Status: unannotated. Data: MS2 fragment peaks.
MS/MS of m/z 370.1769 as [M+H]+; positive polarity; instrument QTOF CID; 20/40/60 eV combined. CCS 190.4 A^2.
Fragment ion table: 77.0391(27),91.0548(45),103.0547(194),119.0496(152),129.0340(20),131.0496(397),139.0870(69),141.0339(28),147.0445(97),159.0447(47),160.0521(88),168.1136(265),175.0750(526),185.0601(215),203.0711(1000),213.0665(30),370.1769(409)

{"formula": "C20H23N3O4", "smiles": "Cc1noc(C2CCCN(C(=O)C3CC3c3ccc4c(c3)OCCO4)C2)n1"}
